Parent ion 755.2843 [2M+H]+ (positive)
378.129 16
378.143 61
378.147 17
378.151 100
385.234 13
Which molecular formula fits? C21H19N3O4
Which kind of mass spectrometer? Bruker timsTOF Pro 2
Which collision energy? 20 eV
CCS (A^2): 264.7
